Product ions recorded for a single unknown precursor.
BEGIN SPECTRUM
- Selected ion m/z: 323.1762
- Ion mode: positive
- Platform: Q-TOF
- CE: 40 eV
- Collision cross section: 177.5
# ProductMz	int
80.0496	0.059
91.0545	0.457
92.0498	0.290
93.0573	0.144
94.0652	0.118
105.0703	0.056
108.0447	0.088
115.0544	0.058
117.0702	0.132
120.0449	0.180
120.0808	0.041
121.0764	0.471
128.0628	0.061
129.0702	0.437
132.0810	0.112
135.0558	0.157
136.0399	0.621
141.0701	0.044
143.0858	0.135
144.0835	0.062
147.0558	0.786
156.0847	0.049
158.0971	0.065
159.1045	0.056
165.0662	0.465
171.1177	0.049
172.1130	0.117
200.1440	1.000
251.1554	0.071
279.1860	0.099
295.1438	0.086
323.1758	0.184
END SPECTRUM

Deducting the [M+H]+ adduct from the precursor gives 323.1762 - 1.0073 = 322.1689 Da.
Only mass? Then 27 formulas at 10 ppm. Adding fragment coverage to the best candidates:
C17H23FN2O3 -1.1 ppm, 96%
C20H22N2O2 +2.5 ppm, 98%
C17H26N2O2S -8.0 ppm, 95%
The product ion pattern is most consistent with C20H22N2O2 (mass error +2.5 ppm, RDBE 11).
Main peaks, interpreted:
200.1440 C14H18N+, loss of C6H5NO2
165.0662 C8H9N2O2+, loss of C12H14
147.0558 C8H7N2O+, loss of C12H16O
136.0399 C7H6NO2+, loss of C13H17N
129.0702 C10H9+, loss of C10H14N2O2
121.0764 C7H9N2+, loss of C13H14O2
120.0449 C7H6NO+, loss of C13H17NO
92.0498 C6H6N+, loss of C14H17NO2
91.0545 C7H7+, loss of C13H16N2O2; benzyl/tropylium
Bond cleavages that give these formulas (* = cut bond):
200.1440 *CN1CC(c2ccccc2)C2(CCC2)C1
136.0399 *Cc1ncccc1C(=O)O
120.0449 *Cc1ncccc1C(*)=O
92.0498 *Cc1ncccc1*
Confirmed: O=C(O)c1cccnc1CN1CC(c2ccccc2)C2(CCC2)C1 (C20H22N2O2).
This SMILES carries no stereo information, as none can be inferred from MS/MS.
